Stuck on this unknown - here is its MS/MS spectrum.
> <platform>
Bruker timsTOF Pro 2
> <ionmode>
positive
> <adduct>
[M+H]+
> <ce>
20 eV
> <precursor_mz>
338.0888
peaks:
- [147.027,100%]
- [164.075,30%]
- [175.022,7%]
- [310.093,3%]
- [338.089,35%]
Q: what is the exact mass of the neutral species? 337.0806. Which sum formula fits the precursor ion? C16H20NO3S2+. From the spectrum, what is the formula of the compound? C16H19NO3S2. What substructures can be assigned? amide; benzene ring; thiophene. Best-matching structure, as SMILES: CC1CCN(C(=O)Cc2csc3ccccc23)CCS1(=O)=O.
